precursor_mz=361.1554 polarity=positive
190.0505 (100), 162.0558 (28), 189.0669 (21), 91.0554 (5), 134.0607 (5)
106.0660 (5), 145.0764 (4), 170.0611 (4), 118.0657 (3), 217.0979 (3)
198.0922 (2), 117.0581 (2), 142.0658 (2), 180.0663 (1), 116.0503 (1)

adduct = [M+H]+
neutral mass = 360.1474
formula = C22H20N2O3
fragments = 190.0505 C10H8NO3+; 189.0669 C10H9N2O2+; 162.0558 C9H8NO2+; 134.0607 C8H8NO+; 106.0660 C7H8N+
smiles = CCN(C(=O)c1cccc(N2CCOC2=O)c1)c1cccc2ccccc12
instrument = Bruker timsTOF Pro 2
collision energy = 40 eV
ccs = 182.8
